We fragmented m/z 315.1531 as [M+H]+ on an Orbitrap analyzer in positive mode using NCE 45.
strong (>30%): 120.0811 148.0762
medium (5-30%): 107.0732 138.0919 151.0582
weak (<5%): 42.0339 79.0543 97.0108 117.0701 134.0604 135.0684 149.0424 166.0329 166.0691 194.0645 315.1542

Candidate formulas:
C12H21F3N2O4 (+1.5 ppm), C18H22N2OS (+1.7 ppm), C15H23FN2O2S (-1.9 ppm), C23H19F (-4.0 ppm); 18 CHNOPSFCl formulas within 5 ppm
Formula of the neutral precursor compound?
C18H22N2OS
Resolved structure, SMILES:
CN(C)c1cccc(C(=O)N2CCC(c3ccsc3)CC2)c1
